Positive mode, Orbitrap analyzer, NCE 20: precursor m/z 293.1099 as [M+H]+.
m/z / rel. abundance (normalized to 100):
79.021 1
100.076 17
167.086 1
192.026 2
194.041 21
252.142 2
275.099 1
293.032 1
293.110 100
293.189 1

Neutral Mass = 292.1023
Precursor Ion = C15H15F2N2O2+
Fragments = 194.041 C10H6F2NO+, 100.076 C5H10NO+
Formula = C15H14F2N2O2
Smiles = O=C(c1cnc2c(F)ccc(F)c2c1)N1CCCC(O)C1
